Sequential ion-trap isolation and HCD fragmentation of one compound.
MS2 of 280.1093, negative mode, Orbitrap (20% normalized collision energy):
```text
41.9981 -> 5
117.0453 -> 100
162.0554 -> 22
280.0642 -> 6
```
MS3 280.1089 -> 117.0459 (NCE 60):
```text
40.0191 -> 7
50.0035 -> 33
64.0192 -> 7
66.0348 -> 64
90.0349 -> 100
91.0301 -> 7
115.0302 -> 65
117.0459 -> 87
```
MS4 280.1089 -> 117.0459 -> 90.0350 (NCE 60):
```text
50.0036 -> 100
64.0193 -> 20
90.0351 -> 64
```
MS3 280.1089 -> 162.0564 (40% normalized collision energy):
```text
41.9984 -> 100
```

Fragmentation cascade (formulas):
C16H14N3O2- -(C9H9NO2)-> C7H5N2- -(CHN)-> C6H4N-
C16H14N3O2- -(C7H6N2)-> C9H8NO2-
ADDUCT: [M-H]-
FORMULA: C16H15N3O2
SMILES: N#Cc1ccc(NC(=O)NCC(O)c2ccccc2)cc1
